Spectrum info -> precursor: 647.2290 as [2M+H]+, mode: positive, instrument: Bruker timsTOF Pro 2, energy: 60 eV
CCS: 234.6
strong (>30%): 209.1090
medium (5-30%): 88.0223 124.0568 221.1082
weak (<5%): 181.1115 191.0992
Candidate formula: C15H18FN3O2S. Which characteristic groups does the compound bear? amide; lactam; secondary amine; thioether; benzene ring; aryl fluoride. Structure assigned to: N-[1-(2-fluorophenyl)-2-oxopyrrolidin-3-yl]-N-methyl-1,3-thiazolidine-4-carboxamide. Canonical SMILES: C1(N(C)C(=O)C2CSCN2)CCN(c2ccccc2F)C1=O.
